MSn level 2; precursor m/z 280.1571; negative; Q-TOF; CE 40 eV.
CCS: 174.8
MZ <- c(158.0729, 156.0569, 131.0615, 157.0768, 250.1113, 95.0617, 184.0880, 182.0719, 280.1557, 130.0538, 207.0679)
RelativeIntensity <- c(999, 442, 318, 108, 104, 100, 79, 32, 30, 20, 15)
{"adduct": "[M-H]-", "precursor_ion": "C16H18N5-", "formula": "C16H19N5", "groups": "aniline nitrogen, benzene ring, pyrazole, pyrimidine", "smiles": "c1cc2ncnc(NC(C)c3cn(C)nc3C)c2cc1C"}
